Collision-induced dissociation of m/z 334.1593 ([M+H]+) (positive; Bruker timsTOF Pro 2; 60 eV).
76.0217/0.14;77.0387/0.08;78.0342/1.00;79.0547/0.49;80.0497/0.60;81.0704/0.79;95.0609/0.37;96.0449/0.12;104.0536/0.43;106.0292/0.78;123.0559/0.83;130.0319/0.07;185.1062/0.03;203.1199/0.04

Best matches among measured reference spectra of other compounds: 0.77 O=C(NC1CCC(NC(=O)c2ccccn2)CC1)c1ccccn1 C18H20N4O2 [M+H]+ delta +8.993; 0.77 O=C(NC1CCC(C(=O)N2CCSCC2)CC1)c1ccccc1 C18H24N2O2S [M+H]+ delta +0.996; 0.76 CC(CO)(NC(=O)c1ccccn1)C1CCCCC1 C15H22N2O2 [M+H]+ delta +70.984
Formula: C17H23N3O2S
Which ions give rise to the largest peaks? 123.0559 C6H7N2O+; 106.0292 C6H4NO+; 104.0536 C4H10NS+; 95.0609 C5H7N2+; 81.0704 C6H9+; 80.0497 C5H6N+; 79.0547 C6H7+; 78.0342 C5H4N+
functional_groups: amide; thioether; pyridine
Which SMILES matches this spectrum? O=C(NC1CCC(C(=O)N2CCSCC2)CC1)c1ccncc1
